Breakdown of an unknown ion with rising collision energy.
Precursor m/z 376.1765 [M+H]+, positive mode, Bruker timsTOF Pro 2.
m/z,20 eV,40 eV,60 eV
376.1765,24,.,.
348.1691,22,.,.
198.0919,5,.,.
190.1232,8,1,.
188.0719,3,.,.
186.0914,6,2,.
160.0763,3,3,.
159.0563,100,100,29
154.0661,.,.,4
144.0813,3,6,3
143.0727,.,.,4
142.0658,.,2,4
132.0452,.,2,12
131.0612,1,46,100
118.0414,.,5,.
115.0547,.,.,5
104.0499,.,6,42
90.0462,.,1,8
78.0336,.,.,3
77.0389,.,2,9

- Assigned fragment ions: 132.0452 C8H6NO+, 104.0499 C7H6N+
- Formula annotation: C21H21N5O2
- Compound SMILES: O=C(c1ccc(-n2cnnn2)c(C)c1)N1CC2(CCOCC2)c2ccccc21
